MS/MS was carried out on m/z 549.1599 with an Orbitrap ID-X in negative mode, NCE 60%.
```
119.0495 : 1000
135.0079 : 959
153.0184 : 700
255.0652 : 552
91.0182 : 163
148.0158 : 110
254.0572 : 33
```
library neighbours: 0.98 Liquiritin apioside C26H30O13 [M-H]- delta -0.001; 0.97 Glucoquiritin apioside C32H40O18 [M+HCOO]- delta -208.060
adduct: [M-H]-
formula: C26H30O13
precursor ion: C26H29O13-
np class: Shikimates and Phenylpropanoids; Flavonoids
smiles: O=C(C=Cc1ccc(OC2OC(CO)C(O)C(O)C2OC2OCC(O)(CO)C2O)cc1)c1ccc(O)cc1O
name: Isoliquiritin apioside
